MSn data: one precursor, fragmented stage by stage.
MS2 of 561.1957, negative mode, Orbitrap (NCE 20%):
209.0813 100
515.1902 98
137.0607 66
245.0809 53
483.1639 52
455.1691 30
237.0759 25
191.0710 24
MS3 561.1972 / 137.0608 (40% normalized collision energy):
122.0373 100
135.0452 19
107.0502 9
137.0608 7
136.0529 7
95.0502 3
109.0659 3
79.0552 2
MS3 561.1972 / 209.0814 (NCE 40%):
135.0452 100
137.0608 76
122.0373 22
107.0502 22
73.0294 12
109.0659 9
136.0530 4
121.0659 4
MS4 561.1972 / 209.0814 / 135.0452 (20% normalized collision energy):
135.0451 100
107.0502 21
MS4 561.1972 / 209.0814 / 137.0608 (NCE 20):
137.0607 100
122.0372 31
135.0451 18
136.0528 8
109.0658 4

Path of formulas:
C28H33O12-, minus C20H24O10 gives C8H9O2-
C28H33O12-, minus C17H20O8 gives C11H13O4-, minus C3H6O2 gives C8H7O2-
C28H33O12-, minus C17H20O8 gives C11H13O4-, minus C3H4O2 gives C8H9O2-
Q: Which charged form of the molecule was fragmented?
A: [M+HCOO]-
Q: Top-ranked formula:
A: C27H32O10
Q: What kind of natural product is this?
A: Terpenoids / Triterpenoids / Limonoids
Q: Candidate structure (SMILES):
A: O1C(=O)CC23OC24C2C(=O)C(O)C5(C)CC2(O)C(C)(C5C(O)C(=O)OC)C4CCC3(C)C1c1ccoc1
